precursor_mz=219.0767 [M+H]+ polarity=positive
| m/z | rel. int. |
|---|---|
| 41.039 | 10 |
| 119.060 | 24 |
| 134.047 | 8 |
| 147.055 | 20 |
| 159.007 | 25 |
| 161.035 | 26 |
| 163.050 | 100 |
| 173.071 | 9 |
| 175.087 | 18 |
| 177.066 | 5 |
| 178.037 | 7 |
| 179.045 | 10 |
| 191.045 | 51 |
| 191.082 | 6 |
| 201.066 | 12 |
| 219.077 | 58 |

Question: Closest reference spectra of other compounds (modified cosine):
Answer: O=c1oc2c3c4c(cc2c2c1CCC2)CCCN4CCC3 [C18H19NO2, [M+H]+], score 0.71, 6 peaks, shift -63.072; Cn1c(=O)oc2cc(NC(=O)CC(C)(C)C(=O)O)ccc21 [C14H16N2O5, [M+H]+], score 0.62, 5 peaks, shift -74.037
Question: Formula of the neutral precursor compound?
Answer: C11H10N2O3
Question: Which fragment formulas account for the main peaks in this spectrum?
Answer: 191.045 C9H7N2O3+; 163.050 C8H7N2O2+; 161.035 C8H5N2O2+; 147.055 C8H7N2O+; 119.060 C7H7N2+
Question: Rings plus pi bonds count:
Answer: 8
Question: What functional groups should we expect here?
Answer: carboxylic acid, benzene ring, imidazole
Question: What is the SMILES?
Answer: O=C(O)c1ccc2[nH]c(=O)n(C3CC3)c2c1
Question: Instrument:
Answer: Orbitrap ID-X
Question: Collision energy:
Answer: NCE 30%
